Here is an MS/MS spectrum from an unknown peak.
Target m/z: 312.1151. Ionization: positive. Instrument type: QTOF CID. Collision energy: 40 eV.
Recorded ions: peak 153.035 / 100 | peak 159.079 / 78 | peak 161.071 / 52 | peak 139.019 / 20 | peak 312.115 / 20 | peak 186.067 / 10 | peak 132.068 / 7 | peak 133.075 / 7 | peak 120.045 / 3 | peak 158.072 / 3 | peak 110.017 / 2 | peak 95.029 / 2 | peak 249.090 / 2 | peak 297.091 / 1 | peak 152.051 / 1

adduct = [M+H]+
formula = C17H14FN3O2
smiles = COc1ccc(C(=O)Nc2ccc(-c3ncc[nH]3)cc2)c(F)c1
